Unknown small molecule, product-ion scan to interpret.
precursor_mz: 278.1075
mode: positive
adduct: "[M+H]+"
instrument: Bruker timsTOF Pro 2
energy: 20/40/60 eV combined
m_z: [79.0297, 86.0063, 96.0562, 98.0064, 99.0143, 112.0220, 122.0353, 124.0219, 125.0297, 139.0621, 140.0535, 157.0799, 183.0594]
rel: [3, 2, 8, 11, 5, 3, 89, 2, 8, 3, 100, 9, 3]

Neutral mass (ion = [M+H]+): 278.1075 - 1.0073 = 277.1002 Da.
Against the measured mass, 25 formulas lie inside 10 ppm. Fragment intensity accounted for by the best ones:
C12H15N5OS +1.8 ppm, 100%
C9H16FN5O2S -2.3 ppm, 100%
C10H20N3O2PS -4.2 ppm, 99%
C11H20ClN3OS -4.8 ppm, 63%
Tie-break: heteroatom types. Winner C12H15N5OS (+1.8 ppm, RDBE 8); runner-up C9H16FN5O2S needs more element kinds.
Major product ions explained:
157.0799 C7H13N2S+, loss of C5H3N3O
140.0535 C7H10NS+, loss of C5H6N4O
125.0297 C6H7NS+, loss of C6H9N4O
122.0353 C5H4N3O+, loss of C7H12N2S
96.0562 C4H6N3+, loss of C8H10N2OS
79.0297 C4H3N2+, loss of C8H13N3OS
Our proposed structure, CCC(C)(NC(=O)Nc1cccnn1)c1nccs1, matches the formula C12H15N5OS.
